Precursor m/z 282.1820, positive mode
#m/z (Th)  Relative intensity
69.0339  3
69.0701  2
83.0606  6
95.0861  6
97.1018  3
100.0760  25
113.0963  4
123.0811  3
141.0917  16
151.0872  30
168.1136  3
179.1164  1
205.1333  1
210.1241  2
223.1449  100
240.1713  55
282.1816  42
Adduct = [M+H]+
Candidate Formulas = C11H24FN3O4 (-1.3 ppm), C14H23N3O3 (+2.8 ppm), C14H26ClF2N (+9.0 ppm); 11 CHNOPSFCl formulas within 10 ppm
Formula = C14H23N3O3
Fragments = 240.1713 C12H22N3O2+; 223.1449 C12H19N2O2+; 151.0872 C8H11N2O+; 100.0760 C5H10NO+; 83.0606 C4H7N2+
Smiles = CC(=O)NC(C)(C)c1noc(C2CCOC2C(C)C)n1
Instrument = Bruker timsTOF Pro 2
Collision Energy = 20 eV
Ccs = 166.5
